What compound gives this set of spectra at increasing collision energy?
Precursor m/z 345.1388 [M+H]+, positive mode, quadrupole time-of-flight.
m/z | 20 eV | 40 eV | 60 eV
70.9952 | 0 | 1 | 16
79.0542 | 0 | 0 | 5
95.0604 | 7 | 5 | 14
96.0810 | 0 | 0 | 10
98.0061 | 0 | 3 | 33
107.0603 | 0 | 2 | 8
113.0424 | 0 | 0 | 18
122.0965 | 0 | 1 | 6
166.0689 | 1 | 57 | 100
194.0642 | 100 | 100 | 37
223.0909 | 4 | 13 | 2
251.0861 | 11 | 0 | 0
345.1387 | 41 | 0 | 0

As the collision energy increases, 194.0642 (C10H12NOS+) gives way to 166.0689 (C9H12NS+) as the dominant ion.
1. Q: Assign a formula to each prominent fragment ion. 251.0861 C12H15N2O2S+, 223.0909 C11H15N2OS+, 194.0642 C10H12NOS+, 166.0689 C9H12NS+, 98.0061 C4H4NS+, 95.0604 C5H7N2+
2. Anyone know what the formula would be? C17H20N4O2S
3. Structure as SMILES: Cc1nc(C2CCCC2)sc1C(=O)NCC(=O)Nc1cccnc1
4. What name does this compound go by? 2-[(2-cyclopentyl-4-methyl-1,3-thiazol-5-yl)formamido]-N-(pyridin-3-yl)acetamide
